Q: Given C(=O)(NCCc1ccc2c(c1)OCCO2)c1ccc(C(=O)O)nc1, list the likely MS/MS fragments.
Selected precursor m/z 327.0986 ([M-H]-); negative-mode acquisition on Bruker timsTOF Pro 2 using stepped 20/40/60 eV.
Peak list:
121.0404	8.9%
122.0365	2.3%
123.0447	7.4%
257.0936	22.7%
283.1098	100.0%
327.1002	55.2%
CCS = 171.5
